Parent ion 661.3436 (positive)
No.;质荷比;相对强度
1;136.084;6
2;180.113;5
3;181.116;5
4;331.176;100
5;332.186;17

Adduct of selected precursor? [2M+H]+
Molecular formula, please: C17H22N4O3
Which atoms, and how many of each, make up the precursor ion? C34H45N8O6+
SMILES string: Cc1c(NC(=O)NCc2cccc(C(=O)O)c2)cnn1CC(C)C
Instrument: Bruker timsTOF Pro 2
Collision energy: 40 eV
Collision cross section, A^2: 254.1
